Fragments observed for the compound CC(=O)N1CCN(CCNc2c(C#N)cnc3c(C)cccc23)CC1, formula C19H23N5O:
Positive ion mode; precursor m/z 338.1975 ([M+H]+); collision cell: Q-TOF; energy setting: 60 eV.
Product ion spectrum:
68.050	0.03 (C4H6N+)
70.065	0.56 (C4H8N+)
84.068	0.09 (C4H8N2+)
84.081	0.26 (C5H10N+)
97.076	0.04 (C5H9N2+)
98.083	0.10 (C5H10N2+)
112.076	0.89 (C6H10NO+)
113.107	1.00 (C6H13N2+)
155.118	0.05 (C8H15N2O+)
168.068	0.03 (C11H8N2+)
169.077	0.05 (C11H9N2+)
182.084	0.04 (C12H10N2+)
183.091	0.06 (C12H11N2+)
184.089	0.02 (C11H10N3+)
194.071	0.05 (C12H8N3+)
195.079	0.03
CCS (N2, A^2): 183.1
